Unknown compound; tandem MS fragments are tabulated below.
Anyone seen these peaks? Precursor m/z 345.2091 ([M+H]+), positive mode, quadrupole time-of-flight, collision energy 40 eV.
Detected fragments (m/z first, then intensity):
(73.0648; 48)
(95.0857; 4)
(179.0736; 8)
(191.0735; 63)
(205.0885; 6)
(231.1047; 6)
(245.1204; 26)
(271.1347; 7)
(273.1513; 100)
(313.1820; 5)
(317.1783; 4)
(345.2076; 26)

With [M+H]+ as the ion type, we get M = 345.2091 - 1.0073 = 344.2018.
formula_candidates=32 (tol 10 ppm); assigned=C19H25FN4O; error=+1.7 ppm; rdbe=9
Diagnostic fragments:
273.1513 C15H18FN4+, loss of C4H8O
271.1347 C15H16FN4+, loss of C4H10O
245.1204 C13H14FN4+, loss of C6H12O
231.1047 C12H12FN4+, loss of C7H14O
205.0885 C10H10FN4+, loss of C9H16O
191.0735 C9H8FN4+, loss of C10H18O
73.0648 C4H9O+, loss of C15H17FN4
So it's COC(C)Cn1c(-c2ccccc2F)nnc1N1CCC2(CCC2)C1, which fits C19H25FN4O.
